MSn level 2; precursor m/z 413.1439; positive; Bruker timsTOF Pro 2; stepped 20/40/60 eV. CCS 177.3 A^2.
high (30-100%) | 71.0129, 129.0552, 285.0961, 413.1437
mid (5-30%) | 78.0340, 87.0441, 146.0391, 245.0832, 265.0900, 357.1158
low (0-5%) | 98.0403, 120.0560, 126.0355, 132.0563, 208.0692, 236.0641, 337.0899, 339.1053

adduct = [M+H]+
formula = C18H19F3N4O4
groups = amide, pyridine, pyrrolidine, trifluoromethyl
smiles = O=C(CC1OCCCO1)N1CCC(c2nc(-c3ccccn3)no2)(C(F)(F)F)C1
